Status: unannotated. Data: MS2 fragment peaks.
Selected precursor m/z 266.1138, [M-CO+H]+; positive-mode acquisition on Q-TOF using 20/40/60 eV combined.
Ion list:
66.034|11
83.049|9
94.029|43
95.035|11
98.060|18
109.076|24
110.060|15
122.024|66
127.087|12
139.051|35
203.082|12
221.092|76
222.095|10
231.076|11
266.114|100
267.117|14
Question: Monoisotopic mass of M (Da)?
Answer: 293.1012
Question: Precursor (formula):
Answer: C12H16N3O4+
Question: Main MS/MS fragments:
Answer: 221.092 C11H13N2O3+, 122.024 C6H4NO2+, 94.029 C5H4NO+
Question: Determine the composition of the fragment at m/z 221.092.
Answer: C11H13N2O3+
Question: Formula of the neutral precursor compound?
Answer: C13H15N3O5
Question: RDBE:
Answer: 8
Question: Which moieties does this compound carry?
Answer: carboxylic acid; amide; urea; benzene ring; morpholine
Question: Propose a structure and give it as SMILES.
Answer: NC(=O)Nc1cccc(C(=O)N2CCOCC2C(=O)O)c1
Question: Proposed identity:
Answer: 4-[3-(carbamoylamino)benzoyl]morpholine-3-carboxylic acid
